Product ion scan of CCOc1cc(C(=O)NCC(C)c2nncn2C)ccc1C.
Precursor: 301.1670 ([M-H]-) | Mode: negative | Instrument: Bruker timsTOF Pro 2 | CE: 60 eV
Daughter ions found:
High [>30%] at m/z 94.041 [C4H4N3-] 95.049.
Mid [5-30%] at m/z 96.057 [C4H6N3-] 105.032 106.042 [C5H4N3-] 120.056 [C6H6N3-].
